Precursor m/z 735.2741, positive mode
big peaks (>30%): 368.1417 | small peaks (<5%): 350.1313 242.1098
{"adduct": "[2M+H]+", "formula": "C20H18FN3O3", "precursor_ion": "C40H37F2N6O6+", "instrument": "Bruker timsTOF Pro 2", "collision_energy": "60 eV", "ccs": "250.0"}
